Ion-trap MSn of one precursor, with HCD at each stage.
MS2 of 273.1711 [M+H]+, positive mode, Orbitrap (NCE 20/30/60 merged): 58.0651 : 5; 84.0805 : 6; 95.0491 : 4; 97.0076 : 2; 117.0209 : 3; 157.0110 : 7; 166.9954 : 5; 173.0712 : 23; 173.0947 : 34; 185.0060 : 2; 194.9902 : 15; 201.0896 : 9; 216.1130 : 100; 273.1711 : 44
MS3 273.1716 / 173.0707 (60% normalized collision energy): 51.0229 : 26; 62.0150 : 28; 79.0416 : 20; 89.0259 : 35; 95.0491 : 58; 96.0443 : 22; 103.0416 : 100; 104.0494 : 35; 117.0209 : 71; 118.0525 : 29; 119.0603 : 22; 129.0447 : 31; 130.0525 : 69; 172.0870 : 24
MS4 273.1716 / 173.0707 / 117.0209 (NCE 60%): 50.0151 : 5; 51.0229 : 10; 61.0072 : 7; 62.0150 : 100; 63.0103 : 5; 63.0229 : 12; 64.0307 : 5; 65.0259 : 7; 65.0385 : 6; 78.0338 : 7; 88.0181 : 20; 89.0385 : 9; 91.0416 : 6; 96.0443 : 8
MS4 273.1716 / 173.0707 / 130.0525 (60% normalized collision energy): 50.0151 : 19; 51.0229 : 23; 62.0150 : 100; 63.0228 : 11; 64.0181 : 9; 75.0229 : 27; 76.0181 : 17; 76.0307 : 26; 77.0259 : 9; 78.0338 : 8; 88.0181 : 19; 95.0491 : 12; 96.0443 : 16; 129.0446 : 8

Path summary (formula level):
C15H21N4O+, minus C5H12N2 gives C10H9N2O+, minus C2H3O gives C8H6N2+
Best-fit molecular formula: C15H20N4O. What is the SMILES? COc1ccc2nc(N3CCN(C)CC3)c(C)nc2c1.
